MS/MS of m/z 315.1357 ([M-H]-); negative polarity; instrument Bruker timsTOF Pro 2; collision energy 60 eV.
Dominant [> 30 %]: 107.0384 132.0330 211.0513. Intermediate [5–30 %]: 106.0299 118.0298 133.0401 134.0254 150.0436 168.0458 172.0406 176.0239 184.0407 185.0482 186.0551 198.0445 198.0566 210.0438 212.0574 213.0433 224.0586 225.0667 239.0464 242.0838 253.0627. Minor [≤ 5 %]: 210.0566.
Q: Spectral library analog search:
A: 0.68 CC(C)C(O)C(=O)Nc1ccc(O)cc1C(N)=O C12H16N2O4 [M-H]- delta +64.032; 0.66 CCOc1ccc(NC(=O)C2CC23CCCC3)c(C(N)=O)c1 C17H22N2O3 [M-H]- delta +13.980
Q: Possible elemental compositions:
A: C12H23F3N2O2S (-0.8 ppm), C8H22FN6O4P (+1.8 ppm), C17H20N2O4 (+2.1 ppm), C11H21N6O3P (+5.4 ppm), C18H21FN2S (+6.4 ppm); 46 CHNOPSFCl formulas within 10 ppm
Q: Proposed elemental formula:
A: C17H20N2O4
Q: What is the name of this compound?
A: N-(2-carbamoyl-4-ethoxyphenyl)-2-propylfuran-3-carboxamide
Q: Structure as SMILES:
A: CCCc1occc1C(=O)Nc1ccc(OCC)cc1C(N)=O
